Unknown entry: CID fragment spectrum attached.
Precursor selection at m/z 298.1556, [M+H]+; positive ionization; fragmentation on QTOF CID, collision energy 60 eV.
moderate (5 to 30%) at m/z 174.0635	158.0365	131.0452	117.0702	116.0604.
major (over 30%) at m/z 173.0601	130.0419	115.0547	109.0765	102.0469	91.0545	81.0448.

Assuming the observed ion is [M+H]+, M is 298.1556 - 1.0073 = 297.1483 Da.
Mass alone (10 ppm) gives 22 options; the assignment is C17H19N3O2, error +2.0 ppm, RDBE 10.
How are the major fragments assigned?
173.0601 C11H9O2+, loss of C6H11N3
117.0702 C9H9+, loss of C8H11N3O2
115.0547 C9H7+, loss of C8H13N3O2
109.0765 C6H9N2+, loss of C11H11NO2
102.0469 C8H6+, loss of C9H14N3O2
91.0545 C7H7+, loss of C10H13N3O2; benzyl/tropylium
81.0448 C4H5N2+, loss of C13H15NO2
These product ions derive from CCc1ccc2occ(C(=O)NCc3nccn3CC)c2c1, molecular formula C17H19N3O2.
